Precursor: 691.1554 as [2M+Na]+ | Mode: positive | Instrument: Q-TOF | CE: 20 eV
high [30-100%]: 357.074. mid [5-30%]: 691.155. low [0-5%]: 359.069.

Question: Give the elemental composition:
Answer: C15H15ClN4O3
